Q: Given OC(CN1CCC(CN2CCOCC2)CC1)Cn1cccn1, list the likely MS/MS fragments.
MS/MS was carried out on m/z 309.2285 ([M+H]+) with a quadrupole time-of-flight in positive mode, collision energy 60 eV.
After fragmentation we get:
strong (>30%): 125.0717
medium (5-30%): 69.0452 81.0449 95.0608 100.0760 107.0611 110.0970
weak (<5%): 80.0491 112.1123
CCS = 177.1
